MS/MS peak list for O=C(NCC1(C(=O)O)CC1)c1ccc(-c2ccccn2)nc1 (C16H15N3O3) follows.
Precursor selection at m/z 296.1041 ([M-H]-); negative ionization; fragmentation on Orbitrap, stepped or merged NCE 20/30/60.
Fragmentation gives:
strong (>30%): 41.9981 198.0667 296.1038
medium (5-30%): 155.0609
weak (<5%): 252.1138
